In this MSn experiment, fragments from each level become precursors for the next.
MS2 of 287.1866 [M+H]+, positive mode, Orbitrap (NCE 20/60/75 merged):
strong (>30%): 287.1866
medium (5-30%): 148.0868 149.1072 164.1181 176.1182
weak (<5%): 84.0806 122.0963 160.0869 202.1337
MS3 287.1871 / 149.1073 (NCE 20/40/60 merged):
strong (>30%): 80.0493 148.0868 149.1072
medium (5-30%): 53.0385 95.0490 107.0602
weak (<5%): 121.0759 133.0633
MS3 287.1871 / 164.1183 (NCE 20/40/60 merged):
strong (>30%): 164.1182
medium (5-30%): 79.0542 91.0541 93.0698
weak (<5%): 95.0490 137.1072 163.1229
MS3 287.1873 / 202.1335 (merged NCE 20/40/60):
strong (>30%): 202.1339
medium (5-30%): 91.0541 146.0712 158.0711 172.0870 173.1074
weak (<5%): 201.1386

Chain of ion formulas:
C16H23N4O+, minus C7H10N2O gives C9H13N2+
C16H23N4O+, minus C7H9NO gives C9H14N3+
C16H23N4O+, minus C4H7NO gives C12H16N3+
What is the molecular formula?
C16H22N4O
Propose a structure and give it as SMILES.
O=C1CC2(CCN(c3ncnc4c3CCCCC4)C2)CN1
